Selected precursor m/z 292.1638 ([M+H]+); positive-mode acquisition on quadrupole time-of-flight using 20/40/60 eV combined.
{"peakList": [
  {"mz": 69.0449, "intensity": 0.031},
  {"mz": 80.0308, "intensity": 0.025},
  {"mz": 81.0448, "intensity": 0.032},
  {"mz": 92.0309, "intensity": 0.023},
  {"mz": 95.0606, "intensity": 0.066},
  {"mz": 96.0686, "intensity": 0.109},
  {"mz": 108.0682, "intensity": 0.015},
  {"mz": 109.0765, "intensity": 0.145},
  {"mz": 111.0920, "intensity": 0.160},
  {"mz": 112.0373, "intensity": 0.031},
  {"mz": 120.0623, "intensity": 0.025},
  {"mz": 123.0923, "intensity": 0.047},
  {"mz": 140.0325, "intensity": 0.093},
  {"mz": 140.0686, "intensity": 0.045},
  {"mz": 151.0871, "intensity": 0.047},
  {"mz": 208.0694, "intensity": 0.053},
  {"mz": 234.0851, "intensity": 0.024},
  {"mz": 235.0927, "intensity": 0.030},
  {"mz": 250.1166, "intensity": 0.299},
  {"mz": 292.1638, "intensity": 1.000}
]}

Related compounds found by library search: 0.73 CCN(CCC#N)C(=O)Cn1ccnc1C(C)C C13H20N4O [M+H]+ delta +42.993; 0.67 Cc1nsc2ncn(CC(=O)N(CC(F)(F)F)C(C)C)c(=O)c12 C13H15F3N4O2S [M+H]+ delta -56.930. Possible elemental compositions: C13H20F3N3O (+2.3 ppm), C9H22N7O2P (-2.5 ppm), C11H17N9O (+3.2 ppm), C6H17F4N9 (+7.6 ppm); 15 CHNOPSFCl formulas within 10 ppm. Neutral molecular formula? C13H20F3N3O. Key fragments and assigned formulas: 250.1166 C10H15F3N3O+, 140.0325 C4H5F3NO+, 111.0920 C6H11N2+, 109.0765 C6H9N2+, 96.0686 C5H8N2+. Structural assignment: CC(C)c1nccn1CC(=O)N(CC(F)(F)F)C(C)C.
